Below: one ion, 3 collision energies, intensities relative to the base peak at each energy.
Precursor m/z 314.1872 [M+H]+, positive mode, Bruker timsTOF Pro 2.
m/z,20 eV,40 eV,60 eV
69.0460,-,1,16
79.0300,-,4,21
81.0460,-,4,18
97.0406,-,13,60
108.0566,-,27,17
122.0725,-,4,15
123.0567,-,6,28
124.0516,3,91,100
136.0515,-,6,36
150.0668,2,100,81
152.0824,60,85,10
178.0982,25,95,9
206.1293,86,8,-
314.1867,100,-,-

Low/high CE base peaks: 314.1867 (C18H24N3O2+) / 124.0516 (C5H6N3O+).
1. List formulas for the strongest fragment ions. 206.1293 C11H16N3O+, 178.0982 C9H12N3O+, 152.0824 C7H10N3O+, 150.0668 C7H8N3O+, 136.0515 C6H6N3O+, 124.0516 C5H6N3O+, 123.0567 C6H7N2O+, 122.0725 C6H8N3+
2. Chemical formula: C18H23N3O2
3. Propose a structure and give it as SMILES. CCOc1nccnc1N1CCC(Oc2ccc(C)cc2)CC1
